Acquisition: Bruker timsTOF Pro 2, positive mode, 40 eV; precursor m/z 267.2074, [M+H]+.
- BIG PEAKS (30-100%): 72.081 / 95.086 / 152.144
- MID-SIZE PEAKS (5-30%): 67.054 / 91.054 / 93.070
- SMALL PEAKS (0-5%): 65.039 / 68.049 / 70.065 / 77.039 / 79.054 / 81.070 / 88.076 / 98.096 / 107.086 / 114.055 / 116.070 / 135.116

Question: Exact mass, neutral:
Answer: 266.1994
Question: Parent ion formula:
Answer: C15H27N2O2+
Question: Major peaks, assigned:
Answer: 152.144 C10H18N+, 95.086 C7H11+, 93.070 C7H9+, 72.081 C4H10N+, 67.054 C5H7+
Question: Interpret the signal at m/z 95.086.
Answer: C7H11+
Question: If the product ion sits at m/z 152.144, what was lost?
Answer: C5H9NO2
Question: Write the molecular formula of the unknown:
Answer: C15H26N2O2
Question: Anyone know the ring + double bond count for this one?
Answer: 4
Question: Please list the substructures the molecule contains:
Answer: amide, secondary amine, morpholine
Question: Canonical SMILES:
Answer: CCC(NCC1CC=CCC1)C(=O)N1CCOCC1
Question: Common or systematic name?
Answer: 2-{[(cyclohex-3-en-1-yl)methyl]amino}-1-(morpholin-4-yl)butan-1-one
